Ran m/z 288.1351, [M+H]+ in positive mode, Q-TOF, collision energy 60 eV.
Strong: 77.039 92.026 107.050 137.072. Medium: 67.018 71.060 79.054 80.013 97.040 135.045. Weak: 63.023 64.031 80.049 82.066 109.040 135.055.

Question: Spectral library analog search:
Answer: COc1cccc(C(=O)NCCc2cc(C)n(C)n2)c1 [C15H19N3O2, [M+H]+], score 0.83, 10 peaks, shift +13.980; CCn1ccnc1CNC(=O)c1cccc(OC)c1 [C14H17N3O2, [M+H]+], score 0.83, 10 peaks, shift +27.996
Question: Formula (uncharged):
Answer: C15H17N3O3
Question: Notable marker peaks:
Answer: 135.045 = methylenedioxybenzyl or methoxybenzoyl; 77.039 = phenyl
Question: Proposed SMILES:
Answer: COc1cccc(C(=O)NCc2cc3n(n2)CCCO3)c1
